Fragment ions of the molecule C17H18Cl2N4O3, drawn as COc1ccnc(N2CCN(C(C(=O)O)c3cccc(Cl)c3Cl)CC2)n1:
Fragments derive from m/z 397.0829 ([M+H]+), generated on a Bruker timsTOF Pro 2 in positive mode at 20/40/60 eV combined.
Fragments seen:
strong (>30%): 126.067 152.083 397.084
medium (5-30%): 109.040 178.099 195.125
weak (<5%): 95.061 110.048 138.067 150.067 158.977 164.083 180.114 351.078
